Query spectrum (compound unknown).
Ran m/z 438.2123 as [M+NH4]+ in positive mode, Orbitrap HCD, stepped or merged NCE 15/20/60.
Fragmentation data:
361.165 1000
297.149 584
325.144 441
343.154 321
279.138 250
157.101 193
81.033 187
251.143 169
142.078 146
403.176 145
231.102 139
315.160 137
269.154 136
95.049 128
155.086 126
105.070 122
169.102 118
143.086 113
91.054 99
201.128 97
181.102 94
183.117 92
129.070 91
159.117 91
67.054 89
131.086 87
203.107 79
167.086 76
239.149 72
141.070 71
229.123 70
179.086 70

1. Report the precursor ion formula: C22H32NO8+
2. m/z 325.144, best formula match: C20H21O4+
3. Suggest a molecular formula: C22H28O8
4. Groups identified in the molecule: ester, lactone, alcohol, furan, epoxide
5. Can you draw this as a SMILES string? CC(=O)OCC12C(O)CC(C)C3(CC(c4ccoc4)OC3=O)C1CC(O)CC21CO1
6. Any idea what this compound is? Teumarin
7. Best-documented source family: Lamiaceae
